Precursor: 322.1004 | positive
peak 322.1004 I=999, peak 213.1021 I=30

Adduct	[M+H]+
Formula	C18H15N3OS
Rdbe	13
Groups	amide; benzene ring; pyridine; thiophene
Smiles	CC(=O)N1N=C(c2cccs2)CC1c1ccc2ncccc2c1
Instrument	Orbitrap ID-X
Collision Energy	NCE 20
